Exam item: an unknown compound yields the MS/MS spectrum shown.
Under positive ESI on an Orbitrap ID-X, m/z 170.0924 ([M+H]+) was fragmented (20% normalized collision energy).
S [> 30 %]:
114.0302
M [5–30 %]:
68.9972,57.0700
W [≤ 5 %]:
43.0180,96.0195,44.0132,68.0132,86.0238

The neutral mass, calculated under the [M+H]+ assumption, is 170.0924 - 1.0073 = 169.0851 Da.
Only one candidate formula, C7H11N3O2, falls inside +/-5 ppm (0.0 ppm; RDBE 4).
Observed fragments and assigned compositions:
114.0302 C3H4N3O2+, loss of butene (C4H8)
57.0700 C4H9+, loss of C3H3N3O2; butyl cation
The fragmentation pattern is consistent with CC(C)(C)n1cc(C(=O)O)nn1, formula C7H11N3O2.
